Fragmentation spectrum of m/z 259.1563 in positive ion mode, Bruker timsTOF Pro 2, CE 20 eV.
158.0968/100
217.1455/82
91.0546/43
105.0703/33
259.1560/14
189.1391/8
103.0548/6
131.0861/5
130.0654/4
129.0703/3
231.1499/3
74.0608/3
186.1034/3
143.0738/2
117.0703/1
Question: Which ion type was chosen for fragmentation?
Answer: [M+H]+
Question: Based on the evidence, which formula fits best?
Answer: C14H18N4O
Question: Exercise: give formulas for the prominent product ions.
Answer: 217.1455 C12H17N4+; 105.0703 C8H9+; 91.0546 C7H7+
Question: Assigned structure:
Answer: CC(=O)N(C)Cc1cn(CCc2ccccc2)nn1
